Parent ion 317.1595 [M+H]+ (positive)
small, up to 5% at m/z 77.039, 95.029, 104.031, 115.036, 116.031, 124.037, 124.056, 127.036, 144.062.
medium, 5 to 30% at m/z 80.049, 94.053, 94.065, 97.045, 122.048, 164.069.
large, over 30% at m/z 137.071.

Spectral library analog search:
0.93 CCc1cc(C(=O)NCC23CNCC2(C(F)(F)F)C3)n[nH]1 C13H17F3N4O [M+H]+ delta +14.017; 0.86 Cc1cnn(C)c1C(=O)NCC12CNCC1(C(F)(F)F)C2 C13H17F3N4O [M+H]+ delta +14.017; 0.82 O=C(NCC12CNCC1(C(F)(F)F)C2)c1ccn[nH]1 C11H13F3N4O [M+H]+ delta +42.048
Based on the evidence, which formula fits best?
C14H19F3N4O
What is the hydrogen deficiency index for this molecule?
6
Which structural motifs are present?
amide; secondary amine; piperidine; pyrrolidine; pyrazole; trifluoromethyl
Putative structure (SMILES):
CC(C)c1cc(C(=O)NCC23CNCC2(C(F)(F)F)C3)n[nH]1
MS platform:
Bruker timsTOF Pro 2
Collision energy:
60 eV
